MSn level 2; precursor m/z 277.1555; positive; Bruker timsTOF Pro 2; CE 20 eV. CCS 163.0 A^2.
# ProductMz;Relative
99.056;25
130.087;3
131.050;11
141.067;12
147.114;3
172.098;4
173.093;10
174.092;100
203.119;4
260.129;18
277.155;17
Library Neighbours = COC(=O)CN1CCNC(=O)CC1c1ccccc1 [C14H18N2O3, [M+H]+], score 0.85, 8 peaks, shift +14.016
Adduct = [M+H]+
Neutral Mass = 276.1474
Formula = C15H20N2O3
Name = methyl 3-(5-oxo-7-phenyl-1,4-diazepan-1-yl)propanoate
Smiles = COC(=O)CCN1CCNC(=O)CC1c1ccccc1
